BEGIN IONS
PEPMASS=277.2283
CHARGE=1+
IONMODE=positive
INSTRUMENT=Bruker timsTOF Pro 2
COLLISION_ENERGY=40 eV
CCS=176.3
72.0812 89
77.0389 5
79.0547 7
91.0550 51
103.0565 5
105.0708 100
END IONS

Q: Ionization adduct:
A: [M+H]+
Q: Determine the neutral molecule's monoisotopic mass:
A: 276.2202
Q: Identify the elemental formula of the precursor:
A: C17H29N2O+
Q: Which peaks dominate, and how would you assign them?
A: 105.0708 C8H9+, 91.0550 C7H7+, 79.0547 C6H7+, 77.0389 C6H5+, 72.0812 C4H10N+
Q: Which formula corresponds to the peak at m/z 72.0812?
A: C4H10N+
Q: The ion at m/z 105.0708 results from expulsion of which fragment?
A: C9H20N2O
Q: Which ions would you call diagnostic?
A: 91.0550 = benzyl/tropylium; 77.0389 = phenyl
Q: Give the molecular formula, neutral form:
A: C17H28N2O
Q: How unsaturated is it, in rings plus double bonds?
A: 5
Q: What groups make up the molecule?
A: amide, secondary amine, benzene ring
Q: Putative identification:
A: N-(3,3-dimethyl-1-phenylbutyl)-2-(methylamino)butanamide
Q: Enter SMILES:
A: CCC(NC)C(=O)NC(CC(C)(C)C)c1ccccc1
